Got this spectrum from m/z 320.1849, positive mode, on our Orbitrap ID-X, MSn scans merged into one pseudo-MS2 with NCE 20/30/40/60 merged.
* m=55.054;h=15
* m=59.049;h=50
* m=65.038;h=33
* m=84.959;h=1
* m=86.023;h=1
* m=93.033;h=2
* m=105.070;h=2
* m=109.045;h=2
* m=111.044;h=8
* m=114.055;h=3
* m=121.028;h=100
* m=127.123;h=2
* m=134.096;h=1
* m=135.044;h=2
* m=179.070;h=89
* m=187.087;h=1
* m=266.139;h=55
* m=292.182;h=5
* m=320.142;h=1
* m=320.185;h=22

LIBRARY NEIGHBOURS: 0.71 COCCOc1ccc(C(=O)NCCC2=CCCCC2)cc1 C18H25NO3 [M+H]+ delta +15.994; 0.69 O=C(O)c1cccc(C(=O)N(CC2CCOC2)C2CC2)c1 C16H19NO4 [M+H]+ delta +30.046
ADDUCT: [M+H]+
CANDIDATE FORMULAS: C12H26N5O3P (+0.9 ppm), C8H23F2N7O4 (-1.1 ppm), C18H25NO4 (-2.3 ppm), C9H24F3N7S (+3.2 ppm), C11H25N7O2S (-4.5 ppm); 10 CHNOPSFCl formulas within 5 ppm
FORMULA: C18H25NO4
FRAGMENTS: 266.139 C14H20NO4+, 179.070 C10H11O3+, 121.028 C7H5O2+, 111.044 C6H7O2+, 65.038 C5H5+, 59.049 C3H7O+, 55.054 C4H7+
GROUPS: amide, methoxy, benzene ring, pyrrolidine
SMILES: C(COc1ccc(C(=O)N2CCC(OCC3CC3)C2)cc1)OC
